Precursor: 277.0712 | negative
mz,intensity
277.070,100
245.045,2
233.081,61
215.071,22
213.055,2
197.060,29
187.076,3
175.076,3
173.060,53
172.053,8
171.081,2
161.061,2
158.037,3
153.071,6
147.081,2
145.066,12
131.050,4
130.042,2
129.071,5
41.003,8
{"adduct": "[M-H]-", "formula": "C14H14O6", "neutral_losses": "CO2 (carbon dioxide) to 233.081", "class": "Benzene and substituted derivatives / Benzoic acids and derivatives", "np_class": "Shikimates and Phenylpropanoids > Coumarins", "groups": "lactone; phenol; alcohol; benzene ring", "smiles": "CC12CC(O)C(O)C=C1c1cc(O)cc(O)c1C(=O)O2", "instrument": "Orbitrap ID-X, MSn scans merged into one pseudo-MS2", "collision_energy": "merged NCE 20/40/45/60"}
